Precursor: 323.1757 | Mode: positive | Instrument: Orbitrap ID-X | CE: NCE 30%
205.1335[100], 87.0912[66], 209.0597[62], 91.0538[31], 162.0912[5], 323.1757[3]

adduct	[M+H]+
formula	C20H22N2O2
fragments	205.1335 C12H17N2O+, 91.0538 C7H7+, 87.0912 C4H11N2+
diagnostic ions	91.0538 = benzyl/tropylium
groups	amide; benzene ring; piperazine
smiles	O=C(Cc1ccccc1)N1CCN(C(=O)Cc2ccccc2)CC1
name	1,4-bis(phenylacetyl)piperazine
